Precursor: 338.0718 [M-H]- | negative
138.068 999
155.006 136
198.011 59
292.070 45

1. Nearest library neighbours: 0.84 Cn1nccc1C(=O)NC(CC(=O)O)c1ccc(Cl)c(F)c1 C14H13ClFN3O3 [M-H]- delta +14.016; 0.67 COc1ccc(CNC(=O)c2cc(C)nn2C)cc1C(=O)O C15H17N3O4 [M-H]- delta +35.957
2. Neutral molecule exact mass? 339.0786
3. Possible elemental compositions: C15H15ClFN3O3 (+1.4 ppm), C13H14FN5O3S (-3.1 ppm), C13H15Cl2N7 (+7.3 ppm), C19H15FNO2P (-9.9 ppm); 89 CHNOPSFCl formulas within 10 ppm
4. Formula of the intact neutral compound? C15H15ClFN3O3
5. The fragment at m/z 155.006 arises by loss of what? C7H9N3O3
6. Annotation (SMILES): Cc1cc(C(=O)NC(CC(=O)O)c2ccc(Cl)c(F)c2)n(C)n1
7. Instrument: Bruker timsTOF Pro 2
8. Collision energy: 40 eV
9. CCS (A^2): 182.0
